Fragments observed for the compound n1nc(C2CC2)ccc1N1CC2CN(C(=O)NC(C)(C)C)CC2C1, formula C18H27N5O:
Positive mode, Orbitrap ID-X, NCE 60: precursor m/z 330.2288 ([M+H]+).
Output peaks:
44.0493 19
82.0647 14
94.0647 14
96.0804 9
108.0440 19
121.0756 31
136.0867 12
148.0865 32
162.1022 16
164.1179 13
186.1024 53
188.1181 13
198.1025 24
229.1451 13
231.1606 100
257.1398 28
